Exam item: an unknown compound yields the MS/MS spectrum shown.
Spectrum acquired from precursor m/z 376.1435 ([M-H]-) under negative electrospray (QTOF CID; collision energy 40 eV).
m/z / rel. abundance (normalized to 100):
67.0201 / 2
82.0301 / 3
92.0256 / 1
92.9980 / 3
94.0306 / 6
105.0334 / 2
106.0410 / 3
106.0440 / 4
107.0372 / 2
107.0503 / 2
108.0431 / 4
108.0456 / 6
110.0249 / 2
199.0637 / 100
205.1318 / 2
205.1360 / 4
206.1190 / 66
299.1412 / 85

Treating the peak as [M-H]- leaves a neutral of 376.1435 + 1.0073 = 377.1508 Da.
Taking C19H24ClN3O3 from the 94 candidates at 10 ppm (+0.4 ppm error, RDBE 9).
Fragment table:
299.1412 C17H19N2O3-, loss of C2H4ClN
108.0456 C6H6NO-, loss of C13H17ClN2O2
94.0306 C5H4NO-, loss of C14H19ClN2O2
Cleaved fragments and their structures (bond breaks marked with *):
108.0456 *CCc1c(C)noc1*
94.0306 *Cc1c(C)noc1*
Answer: C19H24ClN3O3, N(C(=O)CCc1c(C)noc1Cl)c1ccc(CC(=O)N(CC)CC)cc1
